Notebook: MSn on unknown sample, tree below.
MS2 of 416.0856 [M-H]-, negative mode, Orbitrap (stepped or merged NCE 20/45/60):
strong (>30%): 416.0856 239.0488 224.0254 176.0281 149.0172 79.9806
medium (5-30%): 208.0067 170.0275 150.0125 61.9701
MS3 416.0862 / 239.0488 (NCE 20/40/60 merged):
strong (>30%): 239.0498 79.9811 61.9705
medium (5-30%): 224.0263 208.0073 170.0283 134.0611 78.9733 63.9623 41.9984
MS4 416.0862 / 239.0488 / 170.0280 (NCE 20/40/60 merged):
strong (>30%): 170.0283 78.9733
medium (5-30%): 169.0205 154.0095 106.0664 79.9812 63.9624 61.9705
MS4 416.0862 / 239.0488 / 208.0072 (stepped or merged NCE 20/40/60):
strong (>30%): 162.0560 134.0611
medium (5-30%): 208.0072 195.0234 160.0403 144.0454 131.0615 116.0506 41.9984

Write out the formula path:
C18H18N5O3S2-, minus C8H7N3S gives C10H11N2O3S-, minus C3H3NO gives C7H8NO2S-
C18H18N5O3S2-, minus C8H7N3S gives C10H11N2O3S-, minus CH5N gives C9H6NO3S-
Candidate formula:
C18H19N5O3S2
What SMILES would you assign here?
Cc1ccc(S(N)(=O)=O)cc1C(=O)N1CCN(c2ncnc3sccc23)CC1
